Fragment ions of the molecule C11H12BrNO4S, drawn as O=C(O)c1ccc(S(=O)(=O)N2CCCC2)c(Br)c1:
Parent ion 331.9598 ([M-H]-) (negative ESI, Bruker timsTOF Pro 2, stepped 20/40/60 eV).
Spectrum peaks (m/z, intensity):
78.919[47%] = Br-,154.950[23%] = C6H4Br-,170.946[2%] = C6H4BrO-,218.912[100%] = C6H4BrO2S-,287.970[6%] = C10H11BrNO2S-,331.959[13%] = C11H11BrNO4S-
Ion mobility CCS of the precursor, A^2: 165.3
